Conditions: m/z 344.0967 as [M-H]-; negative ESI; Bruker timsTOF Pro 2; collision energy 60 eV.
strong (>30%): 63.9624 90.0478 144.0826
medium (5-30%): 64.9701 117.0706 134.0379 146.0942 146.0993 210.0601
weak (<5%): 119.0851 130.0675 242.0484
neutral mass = 345.1035
precursor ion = C18H18NO4S-
fragments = 242.0484 C10H12NO4S-; 210.0601 C10H12NO2S-; 144.0826 C10H10N-; 134.0379 C8H6O2-; 117.0706 C9H9-; 90.0478 C7H6-; 64.9701 HO2S-; 63.9624 O2S-
formula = C18H19NO4S
rdbe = 10
groups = carboxylic acid, sulfonamide, benzene ring
smiles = Cc1ccc2c(c1)CN(S(=O)(=O)Cc1ccc(C(=O)O)cc1)CC2
